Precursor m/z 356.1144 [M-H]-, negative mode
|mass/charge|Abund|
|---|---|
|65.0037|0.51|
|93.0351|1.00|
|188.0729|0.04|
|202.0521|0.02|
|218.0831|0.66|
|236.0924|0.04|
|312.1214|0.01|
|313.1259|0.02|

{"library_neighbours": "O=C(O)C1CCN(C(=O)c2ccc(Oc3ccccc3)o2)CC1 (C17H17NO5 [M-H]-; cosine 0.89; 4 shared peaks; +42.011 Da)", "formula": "C19H19NO6", "fragments": "236.0924 C12H14NO4-; 218.0831 C12H12NO3-; 188.0729 C11H10NO2-; 93.0351 C6H5O-; 65.0037 C4HO-", "groups": "carboxylic acid, amide, benzene ring, pyrrolidine, furan", "smiles": "O=C(c1ccc(Oc2ccccc2)o1)N1CC2COCCC2(C(=O)O)C1", "instrument": "Bruker timsTOF Pro 2", "collision_energy": "40 eV", "ccs": "181.9"}
